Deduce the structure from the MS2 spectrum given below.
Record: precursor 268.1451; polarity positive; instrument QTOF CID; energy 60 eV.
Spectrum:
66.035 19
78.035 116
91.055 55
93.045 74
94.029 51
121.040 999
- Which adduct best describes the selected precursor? [M+H]+
- Empirical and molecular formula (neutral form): C16H17N3O
- Proposed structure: C1(C)CN(C(=O)Nc2cccnc2)C1c1ccccc1
